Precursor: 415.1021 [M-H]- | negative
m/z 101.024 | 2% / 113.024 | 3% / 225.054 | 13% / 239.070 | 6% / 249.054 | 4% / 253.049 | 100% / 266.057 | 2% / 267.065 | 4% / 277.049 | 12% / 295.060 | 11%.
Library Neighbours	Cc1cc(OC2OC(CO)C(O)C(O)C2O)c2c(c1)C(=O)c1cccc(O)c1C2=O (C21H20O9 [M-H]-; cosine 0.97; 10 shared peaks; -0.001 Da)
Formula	C21H20O9
Fragments	277.049 C17H9O4-; 253.049 C15H9O4-; 225.054 C14H9O3-
Class	Benzenoids > Anthracenes
Smiles	Cc1cc(O)c2c(c1)C(=O)c1cccc(OC3OC(CO)C(O)C(O)C3O)c1C2=O
Name	Chrysophanol-8-O-beta-D-glucopyranoside
Instrument	Orbitrap ID-X
Collision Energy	NCE 15/20/60 merged
